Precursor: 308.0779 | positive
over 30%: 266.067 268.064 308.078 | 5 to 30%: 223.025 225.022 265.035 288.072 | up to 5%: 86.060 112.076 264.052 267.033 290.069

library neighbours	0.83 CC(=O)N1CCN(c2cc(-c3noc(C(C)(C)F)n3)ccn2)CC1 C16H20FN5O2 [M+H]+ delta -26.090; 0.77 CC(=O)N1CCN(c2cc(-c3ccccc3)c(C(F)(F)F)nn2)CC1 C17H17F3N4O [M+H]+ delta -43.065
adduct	[M+H]+
neutral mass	307.0699
formula	C12H13ClF3N3O
fragments	288.072 C12H13ClF2N3O+, 266.067 C10H12ClF3N3+, 223.025 C8H7ClF3N2+
groups	amide; pyridine; piperazine; trifluoromethyl; aryl chloride
smiles	CC(=O)N1CCN(c2ncc(C(F)(F)F)cc2Cl)CC1
instrument	Bruker timsTOF Pro 2
collision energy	20 eV
ccs	162.4
